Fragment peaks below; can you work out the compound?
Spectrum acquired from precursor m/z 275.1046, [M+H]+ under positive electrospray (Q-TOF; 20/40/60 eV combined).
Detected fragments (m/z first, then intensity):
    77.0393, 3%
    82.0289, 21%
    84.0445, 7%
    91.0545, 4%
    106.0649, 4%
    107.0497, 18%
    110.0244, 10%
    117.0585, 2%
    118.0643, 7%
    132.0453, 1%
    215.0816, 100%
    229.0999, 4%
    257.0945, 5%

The [M+H]+ assignment implies a neutral mass of 275.1046 - 1.0073 = 274.0973 Da.
Even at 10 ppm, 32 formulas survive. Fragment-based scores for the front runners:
C12H11FN6O -1.9 ppm, 96%
C11H15FN2O5 +3.0 ppm, 99%
C9H12F2N6O2 -6.0 ppm, 94%
C14H14N2O4 +7.2 ppm, 100%
C10H16FN4O2P -7.9 ppm, 94%
Most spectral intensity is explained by C14H14N2O4; it sits at +7.2 ppm with RDBE 9.
Peak-by-peak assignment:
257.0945 C14H13N2O3+, loss of water (H2O)
215.0816 C12H11N2O2+, loss of acetic acid (C2H4O2)
118.0643 C8H8N+, loss of C6H7NO4
110.0244 C5H4NO2+, loss of C9H11NO2
106.0649 C7H8N+, loss of C7H7NO4
84.0445 C4H6NO+, loss of C10H9NO3
82.0289 C4H4NO+, loss of C10H11NO3
Conclusion: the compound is Cc1cc(C(=O)Nc2ccc(CCC(=O)O)cc2)on1, formula C14H14N2O4.
